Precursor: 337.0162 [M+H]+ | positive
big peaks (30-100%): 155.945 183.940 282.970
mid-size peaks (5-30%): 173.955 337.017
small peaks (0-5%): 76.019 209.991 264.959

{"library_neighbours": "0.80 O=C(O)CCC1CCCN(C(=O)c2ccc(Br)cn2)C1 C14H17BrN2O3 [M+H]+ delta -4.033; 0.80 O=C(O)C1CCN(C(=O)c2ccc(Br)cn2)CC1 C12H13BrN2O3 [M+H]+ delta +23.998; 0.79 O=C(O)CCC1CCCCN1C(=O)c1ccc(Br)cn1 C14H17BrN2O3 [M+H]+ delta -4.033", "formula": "C12H12BrF3N2O", "fragments": "282.970 C8H7BrF3N2O+; 183.940 C6H3BrNO+; 76.019 C5H2N+", "groups": "amide; pyridine; trifluoromethyl; aryl bromide", "smiles": "O=C(c1ncccc1Br)N(CC1CC1)CC(F)(F)F", "name": "3-bromo-N-(cyclopropylmethyl)-N-(2,2,2-trifluoroethyl)pyridine-2-carboxamide", "instrument": "Bruker timsTOF Pro 2", "collision_energy": "stepped 20/40/60 eV", "ccs": "158.0"}
